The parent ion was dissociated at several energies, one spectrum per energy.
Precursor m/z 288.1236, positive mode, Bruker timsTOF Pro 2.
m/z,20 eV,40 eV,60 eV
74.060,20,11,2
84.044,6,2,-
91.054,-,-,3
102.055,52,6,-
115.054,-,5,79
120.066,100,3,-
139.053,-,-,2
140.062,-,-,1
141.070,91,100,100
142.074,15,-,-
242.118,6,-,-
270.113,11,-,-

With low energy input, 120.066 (C4H10NO3+) is the prominent product ion; with high energy input, 141.070 (C11H9+) is.
adduct	[M+H]+
formula	C16H17NO4
smiles	CC(O)C(NC(=O)Cc1cccc2ccccc12)C(=O)O
